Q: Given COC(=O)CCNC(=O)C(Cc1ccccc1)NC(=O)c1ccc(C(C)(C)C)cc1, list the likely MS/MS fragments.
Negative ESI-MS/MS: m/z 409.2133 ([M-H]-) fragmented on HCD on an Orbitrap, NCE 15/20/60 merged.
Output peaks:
strong (>30%): 41.998 323.174
medium (5-30%): 146.060 176.107 409.211
